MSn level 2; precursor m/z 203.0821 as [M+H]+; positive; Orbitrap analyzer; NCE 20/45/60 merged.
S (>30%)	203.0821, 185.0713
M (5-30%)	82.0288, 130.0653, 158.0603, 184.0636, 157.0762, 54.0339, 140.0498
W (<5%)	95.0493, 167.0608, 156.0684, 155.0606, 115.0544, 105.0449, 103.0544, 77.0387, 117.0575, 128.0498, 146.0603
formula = C11H10N2O2
fragments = 185.0713 C11H9N2O+, 184.0636 C11H8N2O+, 167.0608 C11H7N2+, 158.0603 C10H8NO+, 157.0762 C10H9N2+
np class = Alkaloids; Anthranilic acid alkaloids; Quinazoline alkaloids
groups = alcohol, benzene ring, pyrimidine
name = Vasicinone
smiles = C1(O)CCn2c1nc1ccccc1c2=O
